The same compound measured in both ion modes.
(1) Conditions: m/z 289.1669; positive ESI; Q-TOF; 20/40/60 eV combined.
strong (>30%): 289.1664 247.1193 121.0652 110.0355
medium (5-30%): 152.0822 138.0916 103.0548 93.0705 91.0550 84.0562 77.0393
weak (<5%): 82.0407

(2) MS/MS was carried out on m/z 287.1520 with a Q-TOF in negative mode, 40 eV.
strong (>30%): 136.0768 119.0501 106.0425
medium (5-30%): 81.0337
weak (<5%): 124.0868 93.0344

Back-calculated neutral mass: 288.1596 from 289.1669 as [M+H]+; 288.1593 from 287.1520 as [M-H]-.
{"formula": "C15H20N4O2", "fragments": "from the [M+H]+ precursor, 247.1193 C12H15N4O2+; 152.0822 C7H10N3O+; 121.0652 C8H9O+; 110.0355 C4H4N3O+; 77.0393 C6H5+", "smiles": "CC(C)n1cc(NC(=O)NCCc2ccc(O)cc2)cn1"}
